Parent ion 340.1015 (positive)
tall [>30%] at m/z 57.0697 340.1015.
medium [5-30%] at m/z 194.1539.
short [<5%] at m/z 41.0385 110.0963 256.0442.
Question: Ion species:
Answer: [M+H]+
Question: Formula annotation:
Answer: C15H22BrN3O
Question: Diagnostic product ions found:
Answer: 57.0697 = butyl cation
Question: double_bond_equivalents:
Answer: 6
Question: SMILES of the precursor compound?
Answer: CC(C)(C)C(=O)N1C2CCC1CC(n1cc(Br)cn1)C2
Question: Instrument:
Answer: Orbitrap ID-X, MSn scans merged into one pseudo-MS2
Question: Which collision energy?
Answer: NCE 20/30/40/60 merged
